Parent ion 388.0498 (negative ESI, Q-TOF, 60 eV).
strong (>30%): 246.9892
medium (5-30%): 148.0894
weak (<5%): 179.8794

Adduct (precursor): [M-H]-. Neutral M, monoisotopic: 389.0576. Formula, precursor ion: C16H14ClF3N3OS-. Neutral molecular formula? C16H15ClF3N3OS. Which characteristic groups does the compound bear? amide, secondary amine, benzene ring, piperidine, thiazole, trifluoromethyl, aryl chloride. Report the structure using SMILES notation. O=C(Nc1ncc(C2CCNCC2)s1)c1cc(C(F)(F)F)ccc1Cl. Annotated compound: 2-chloro-N-[5-(piperidin-4-yl)-1,3-thiazol-2-yl]-5-(trifluoromethyl)benzamide.
